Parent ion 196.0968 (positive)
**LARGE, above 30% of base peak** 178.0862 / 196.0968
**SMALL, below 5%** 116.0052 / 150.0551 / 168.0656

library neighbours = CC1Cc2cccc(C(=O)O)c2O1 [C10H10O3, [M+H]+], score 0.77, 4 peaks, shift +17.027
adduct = [M+H]+
formula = C10H13NO3
fragments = 178.0862 C10H12NO2+; 168.0656 C8H10NO3+
groups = carboxylic acid, pyridine
smiles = CCn1c(C)cc(C)c(C(=O)O)c1=O
instrument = Orbitrap ID-X
collision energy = 20% (normalized)
